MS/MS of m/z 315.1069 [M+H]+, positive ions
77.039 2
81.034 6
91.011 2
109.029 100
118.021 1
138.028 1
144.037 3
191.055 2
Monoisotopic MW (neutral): 314.0991
What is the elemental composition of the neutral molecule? C13H13F3N4O2
Assign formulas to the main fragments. 109.029 C6H5O2+, 81.034 C5H5O+
Functional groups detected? amide; furan; trifluoromethyl
Suggested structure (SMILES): Cc1ccoc1C(=O)N1CCn2c(nnc2C(F)(F)F)C1C
Instrument: Bruker timsTOF Pro 2
Energy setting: 60 eV
Collision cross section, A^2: 166.8
